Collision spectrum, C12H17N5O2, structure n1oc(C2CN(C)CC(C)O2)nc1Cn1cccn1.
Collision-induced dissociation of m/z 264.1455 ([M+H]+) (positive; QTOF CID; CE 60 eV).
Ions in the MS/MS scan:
72.0807:124[C4H10N+] 81.0452:999[C4H5N2+] 84.0810:114[C5H10N+] 86.0977:203[C5H12N+] 96.0570:214[C4H6N3+] 96.0808:104[C6H10N+] 123.0670:510[C5H7N4+] 149.0459:195[C6H5N4O+]
